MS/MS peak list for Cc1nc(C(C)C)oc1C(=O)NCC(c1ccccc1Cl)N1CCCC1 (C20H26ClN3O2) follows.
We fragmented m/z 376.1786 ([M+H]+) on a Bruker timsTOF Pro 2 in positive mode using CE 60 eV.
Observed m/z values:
152.0710 7
124.0762 100
96.0811 51
82.0287 25
72.0810 7
